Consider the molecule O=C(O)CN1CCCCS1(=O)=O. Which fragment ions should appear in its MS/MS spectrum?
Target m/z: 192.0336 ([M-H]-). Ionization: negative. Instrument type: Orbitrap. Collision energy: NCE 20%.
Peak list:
63.9620	74
64.9698	25
126.0557	6
128.0713	8
148.0434	30
192.0333	100
